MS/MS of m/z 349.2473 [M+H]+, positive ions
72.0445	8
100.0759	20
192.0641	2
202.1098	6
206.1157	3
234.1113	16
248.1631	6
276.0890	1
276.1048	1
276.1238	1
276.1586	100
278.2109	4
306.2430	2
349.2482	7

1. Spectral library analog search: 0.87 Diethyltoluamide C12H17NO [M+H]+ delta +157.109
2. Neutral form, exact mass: 348.2386
3. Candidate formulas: C14H33N6O2P (-0.7 ppm), C20H35ClF2 (+1.4 ppm), C16H28N8O (+4.1 ppm); 8 CHNOPSFCl formulas within 5 ppm
4. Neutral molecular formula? C16H28N8O
5. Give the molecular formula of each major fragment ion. 276.1586 C12H18N7O+; 234.1113 C9H12N7O+; 100.0759 C5H10NO+
6. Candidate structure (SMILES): CCN(CC)C(=O)CN(C#N)c1nc(NC(C)C)nc(NC(C)C)n1
7. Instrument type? Orbitrap ID-X
8. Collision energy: NCE 30
